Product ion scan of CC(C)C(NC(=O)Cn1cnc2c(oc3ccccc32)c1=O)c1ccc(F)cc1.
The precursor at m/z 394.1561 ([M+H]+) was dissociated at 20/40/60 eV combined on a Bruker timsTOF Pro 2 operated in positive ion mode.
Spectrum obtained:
#mass, rel. int.
394.1583, 100
244.0727, 3
227.0462, 6
199.0510, 5
187.0510, 46
169.0402, 3
160.0400, 3
151.0925, 11
123.0612, 3
109.0453, 46
CCS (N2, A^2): 196.9
